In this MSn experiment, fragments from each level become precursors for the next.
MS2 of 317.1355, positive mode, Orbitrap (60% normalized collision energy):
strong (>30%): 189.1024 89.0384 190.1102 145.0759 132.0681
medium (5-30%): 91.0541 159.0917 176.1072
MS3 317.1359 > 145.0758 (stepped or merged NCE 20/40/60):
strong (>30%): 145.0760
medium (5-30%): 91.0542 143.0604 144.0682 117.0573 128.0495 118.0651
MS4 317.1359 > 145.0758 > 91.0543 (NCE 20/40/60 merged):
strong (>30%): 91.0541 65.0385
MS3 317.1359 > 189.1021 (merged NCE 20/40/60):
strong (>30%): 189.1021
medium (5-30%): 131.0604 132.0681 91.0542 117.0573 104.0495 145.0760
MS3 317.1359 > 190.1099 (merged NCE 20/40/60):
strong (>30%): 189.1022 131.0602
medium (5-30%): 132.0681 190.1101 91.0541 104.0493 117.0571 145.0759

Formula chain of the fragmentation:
C14H17N6O3+ -(C5H8N4O3)-> C9H9N2+ -(C2H2N2)-> C7H7+
C14H17N6O3+ -(C3H4N4O2)-> C11H13N2O+
C14H17N6O3+ -(C3H3N4O2)-> C11H14N2O+
ADDUCT	[M+H]+
FORMULA	C14H16N6O3
SMILES	Nc1nonc1C(=O)NN=Cc1ccc(N2CCOCC2)cc1
